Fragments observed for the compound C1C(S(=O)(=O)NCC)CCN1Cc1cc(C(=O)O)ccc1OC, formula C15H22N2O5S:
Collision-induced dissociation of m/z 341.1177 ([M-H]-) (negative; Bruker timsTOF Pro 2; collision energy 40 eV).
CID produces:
# over 30%
108.012 [C2H6NO2S-]
# 5 to 30%
63.961 [O2S-]; 107.051 [C7H7O-]
CCS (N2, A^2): 197.7
